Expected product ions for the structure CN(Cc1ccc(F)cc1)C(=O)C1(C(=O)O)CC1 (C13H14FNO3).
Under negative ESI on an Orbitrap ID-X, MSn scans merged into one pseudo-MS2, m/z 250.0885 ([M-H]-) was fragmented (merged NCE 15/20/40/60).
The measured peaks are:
206.098  100 | 149.028  67 | 164.052  56 | 149.077  32 | 85.030  27 | 250.088  21 | 134.041  13 | 109.046  13 | 191.075  11 | 136.057  9 | 95.030  9 | 84.045  5 | 120.026  4 | 147.062  4 | 110.061  4 | 133.046  2 | 137.041  2 | 163.056  2
